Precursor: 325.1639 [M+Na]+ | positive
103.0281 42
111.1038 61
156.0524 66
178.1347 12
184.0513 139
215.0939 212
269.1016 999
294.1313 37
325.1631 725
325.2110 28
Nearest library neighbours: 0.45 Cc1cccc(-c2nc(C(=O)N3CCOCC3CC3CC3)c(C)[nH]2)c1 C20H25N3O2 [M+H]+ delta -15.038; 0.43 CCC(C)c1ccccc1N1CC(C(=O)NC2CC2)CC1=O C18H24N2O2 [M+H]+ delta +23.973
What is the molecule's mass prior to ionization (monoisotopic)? 302.1743
Which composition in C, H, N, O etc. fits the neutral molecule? C16H22N4O2
Assigned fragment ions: 269.1016 C12H14N4NaO2+; 215.0939 C11H11N4O+
So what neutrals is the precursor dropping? C4H8 (butene) to 269.1016
Best-matching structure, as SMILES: Cc1ccc(NC(=O)Cn2cnn(C(C)(C)C)c2=O)c(C)c1
Which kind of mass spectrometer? Bruker timsTOF Pro 2
Collision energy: 20/40/60 eV combined
Collision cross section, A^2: 186.4
